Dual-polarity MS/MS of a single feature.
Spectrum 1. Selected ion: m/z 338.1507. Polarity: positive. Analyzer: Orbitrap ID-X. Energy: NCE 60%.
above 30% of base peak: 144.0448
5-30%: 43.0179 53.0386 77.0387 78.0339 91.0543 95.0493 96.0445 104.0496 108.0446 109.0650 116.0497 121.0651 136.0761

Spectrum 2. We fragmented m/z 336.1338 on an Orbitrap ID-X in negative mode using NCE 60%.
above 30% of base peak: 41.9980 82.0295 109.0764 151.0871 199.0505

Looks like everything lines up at 337.1434 from 338.1507 as [M+H]+; 337.1411 from 336.1338 as [M-H]- neutral.
FORMULA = C19H19N3O3
FRAGMENTS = from the [M+H]+ precursor, 144.0448 C9H6NO+, 136.0761 C8H10NO+, 121.0651 C8H9O+, 108.0446 C6H6NO+, 53.0386 C4H5+
SMILES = CCC(=NNC(=O)c1c(-c2ccccc2)noc1C)c1ccc(C)o1
